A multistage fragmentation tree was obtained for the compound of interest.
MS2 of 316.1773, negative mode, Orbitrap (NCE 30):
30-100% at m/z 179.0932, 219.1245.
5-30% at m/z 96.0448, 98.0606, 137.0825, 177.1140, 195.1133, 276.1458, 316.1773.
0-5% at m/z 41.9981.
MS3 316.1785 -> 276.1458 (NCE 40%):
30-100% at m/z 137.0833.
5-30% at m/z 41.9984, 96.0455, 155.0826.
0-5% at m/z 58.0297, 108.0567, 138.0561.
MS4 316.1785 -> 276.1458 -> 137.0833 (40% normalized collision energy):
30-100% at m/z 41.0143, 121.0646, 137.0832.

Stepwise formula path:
C16H22N5O2- -(C3H4)-> C13H18N5O2- -(C7H9NO2)-> C6H9N4-
{"adduct": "[M-H]-", "formula": "C16H23N5O2", "smiles": "N(Cc1nnc(C2CC2)n1C1CC1)C(=O)CC1CCCC(=O)N1", "name": "N-[(4,5-dicyclopropyl-4H-1,2,4-triazol-3-yl)methyl]-2-(6-oxopiperidin-2-yl)acetamide"}
